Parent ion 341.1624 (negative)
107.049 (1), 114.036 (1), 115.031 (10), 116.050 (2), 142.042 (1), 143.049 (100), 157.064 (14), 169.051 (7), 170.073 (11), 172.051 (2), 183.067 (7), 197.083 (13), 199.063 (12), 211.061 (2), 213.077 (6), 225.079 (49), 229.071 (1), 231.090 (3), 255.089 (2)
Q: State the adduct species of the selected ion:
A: [M-H]-
Q: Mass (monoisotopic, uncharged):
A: 342.1692
Q: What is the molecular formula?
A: C18H22N4O3
Q: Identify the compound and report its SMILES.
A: O=C(c1ccc(-c2ncn[nH]2)cc1)N1CCOCC1C1CCCC1O
Q: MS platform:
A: Bruker timsTOF Pro 2
Q: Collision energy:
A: 60 eV
Q: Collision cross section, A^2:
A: 190.3
